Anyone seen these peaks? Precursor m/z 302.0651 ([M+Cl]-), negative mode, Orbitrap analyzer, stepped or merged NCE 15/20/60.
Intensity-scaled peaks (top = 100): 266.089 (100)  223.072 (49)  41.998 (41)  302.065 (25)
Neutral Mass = 267.0968
Precursor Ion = C10H13ClN5O4-
Fragments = 266.089 C10H12N5O4-, 223.072 C10H11N2O4-, 41.998 CNO-
Neutral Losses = ClH (hydrogen chloride) to 266.089
Diagnostic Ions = 41.998 = cyanate
Formula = C10H13N5O4
Rdbe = 7
Class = Pyrimidine 2,3-dideoxyribonucleosides
Groups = alcohol; pyrimidine
Name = zidovudine [azt]
Smiles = Cc1cn(C2CC(N=[N+]=[N-])C(CO)O2)c(=O)[nH]c1=O
